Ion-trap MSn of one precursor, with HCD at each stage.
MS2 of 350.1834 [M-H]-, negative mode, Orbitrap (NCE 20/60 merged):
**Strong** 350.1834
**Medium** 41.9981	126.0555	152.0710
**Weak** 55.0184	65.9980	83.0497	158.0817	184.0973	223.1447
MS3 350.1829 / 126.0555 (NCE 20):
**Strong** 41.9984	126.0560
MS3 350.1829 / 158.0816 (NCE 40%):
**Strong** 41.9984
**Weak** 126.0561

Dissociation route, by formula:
C16H24N5O4-, minus C10H16N4O2 gives C6H8NO2-
C16H24N5O4-, minus C9H12N4O gives C7H12NO3-
formula	C16H25N5O4
smiles	C1COCC(OC)(C(=O)NC2CCN(C(=O)c3cn[nH]n3)C(C)C2)C1
